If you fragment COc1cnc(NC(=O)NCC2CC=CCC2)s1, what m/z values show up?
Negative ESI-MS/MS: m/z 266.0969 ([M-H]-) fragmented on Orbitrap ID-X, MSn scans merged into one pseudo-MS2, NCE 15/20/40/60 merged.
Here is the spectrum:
mz,intensity,formula
113.9893,100,C3H2N2OS-
251.0734,42,C11H13N3O2S-
57.9755,21,
129.0127,16,C4H5N2OS-
80.0015,10,
84.9865,9,C2HN2S-
266.0964,9,C12H16N3O2S-
